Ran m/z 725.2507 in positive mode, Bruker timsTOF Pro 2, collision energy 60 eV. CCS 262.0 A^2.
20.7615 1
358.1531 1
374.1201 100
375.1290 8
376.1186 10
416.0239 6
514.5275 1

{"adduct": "[2M+Na]+", "formula": "C18H22FNO3S"}
